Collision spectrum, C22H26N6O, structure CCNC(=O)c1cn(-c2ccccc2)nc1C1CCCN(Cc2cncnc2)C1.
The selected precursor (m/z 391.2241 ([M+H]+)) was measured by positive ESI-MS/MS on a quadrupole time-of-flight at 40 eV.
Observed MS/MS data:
major: 252.114
moderate: 95.061	185.072	209.108	224.119
minor: 234.104	235.094	297.172
